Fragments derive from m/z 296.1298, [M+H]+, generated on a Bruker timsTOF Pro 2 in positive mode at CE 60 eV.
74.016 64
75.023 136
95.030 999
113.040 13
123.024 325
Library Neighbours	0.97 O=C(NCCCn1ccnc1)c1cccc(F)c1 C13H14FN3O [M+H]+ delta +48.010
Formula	C15H18FNO4
Precursor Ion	C15H19FNO4+
Fragments	123.024 C7H4FO+; 95.030 C6H4F+; 75.023 C6H3+
Rdbe	7
Groups	carboxylic acid; amide; benzene ring; aryl fluoride
Smiles	O=C(O)CCN(CC1CCCO1)C(=O)c1cccc(F)c1
